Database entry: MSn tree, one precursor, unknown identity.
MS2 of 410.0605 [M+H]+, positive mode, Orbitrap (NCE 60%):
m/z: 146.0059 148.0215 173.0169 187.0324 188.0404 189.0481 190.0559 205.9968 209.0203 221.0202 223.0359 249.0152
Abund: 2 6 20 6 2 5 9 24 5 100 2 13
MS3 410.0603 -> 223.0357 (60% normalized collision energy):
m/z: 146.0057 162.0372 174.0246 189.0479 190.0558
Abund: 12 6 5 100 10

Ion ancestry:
C18H15F3N3OS2+ -(C8H4F3NO)-> C10H11N2S2+
Which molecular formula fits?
C18H14F3N3OS2
Structure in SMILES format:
O=C(CSc1ncnc2sc3c(c12)CCC3)Nc1cccc(C(F)(F)F)c1
